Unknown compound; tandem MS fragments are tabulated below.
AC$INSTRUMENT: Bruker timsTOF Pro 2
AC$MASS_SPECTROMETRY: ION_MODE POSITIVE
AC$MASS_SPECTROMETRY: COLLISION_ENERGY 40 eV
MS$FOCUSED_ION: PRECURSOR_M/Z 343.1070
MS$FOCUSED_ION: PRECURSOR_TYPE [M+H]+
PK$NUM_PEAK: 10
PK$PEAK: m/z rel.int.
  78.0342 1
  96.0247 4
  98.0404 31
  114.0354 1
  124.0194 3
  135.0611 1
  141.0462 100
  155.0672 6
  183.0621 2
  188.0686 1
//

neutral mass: 342.0991
precursor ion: C16H15F4N2O2+
fragments: 155.0672 C9H9F2+, 141.0462 C6H6FN2O+, 98.0404 C5H5FN+
formula: C16H14F4N2O2
rdbe: 9
groups: amide, alcohol, benzene ring, pyridine, trifluoromethyl, aryl fluoride
smiles: CC(CO)(NC(=O)c1cncc(F)c1)c1cccc(C(F)(F)F)c1
